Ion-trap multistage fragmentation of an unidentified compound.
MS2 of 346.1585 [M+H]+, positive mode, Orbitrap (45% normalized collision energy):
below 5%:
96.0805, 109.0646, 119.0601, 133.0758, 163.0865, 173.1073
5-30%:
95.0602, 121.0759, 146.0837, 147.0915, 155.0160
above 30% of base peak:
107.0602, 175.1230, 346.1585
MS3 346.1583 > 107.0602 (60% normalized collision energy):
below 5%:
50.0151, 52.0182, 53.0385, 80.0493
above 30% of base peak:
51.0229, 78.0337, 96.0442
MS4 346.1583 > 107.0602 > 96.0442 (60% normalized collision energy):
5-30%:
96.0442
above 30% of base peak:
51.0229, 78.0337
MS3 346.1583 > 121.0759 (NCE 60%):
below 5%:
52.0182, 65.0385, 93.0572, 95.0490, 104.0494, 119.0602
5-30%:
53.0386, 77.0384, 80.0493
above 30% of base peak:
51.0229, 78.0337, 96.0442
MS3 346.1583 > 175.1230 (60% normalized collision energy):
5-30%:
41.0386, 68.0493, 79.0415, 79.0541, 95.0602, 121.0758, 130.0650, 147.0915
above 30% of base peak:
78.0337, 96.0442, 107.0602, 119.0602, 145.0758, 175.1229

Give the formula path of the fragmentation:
C18H24N3O2S+ -(C12H17NO2S)-> C6H7N2+
C18H24N3O2S+ -(C11H15NO2S)-> C7H9N2+
C18H24N3O2S+ -(C7H9NO2S)-> C11H15N2+
Which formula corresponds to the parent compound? C18H23N3O2S. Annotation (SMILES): Cc1cccc(S(=O)(=O)NCC2CCN(c3ccccn3)CC2)c1.
